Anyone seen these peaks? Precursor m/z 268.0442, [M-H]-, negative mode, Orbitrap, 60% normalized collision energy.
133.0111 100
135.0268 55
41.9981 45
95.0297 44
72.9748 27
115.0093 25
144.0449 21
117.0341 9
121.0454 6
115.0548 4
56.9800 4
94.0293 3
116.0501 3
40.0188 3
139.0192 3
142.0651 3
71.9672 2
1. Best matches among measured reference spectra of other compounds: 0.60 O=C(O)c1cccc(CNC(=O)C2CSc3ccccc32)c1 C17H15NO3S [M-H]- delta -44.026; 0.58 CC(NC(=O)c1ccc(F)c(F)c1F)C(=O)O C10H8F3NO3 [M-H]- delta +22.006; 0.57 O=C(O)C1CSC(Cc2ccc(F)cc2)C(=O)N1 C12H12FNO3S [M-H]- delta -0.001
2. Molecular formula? C12H12FNO3S
3. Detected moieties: carboxylic acid, lactam, thioether, benzene ring, aryl fluoride
4. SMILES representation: O=C(O)C1CSC(Cc2ccccc2F)C(=O)N1
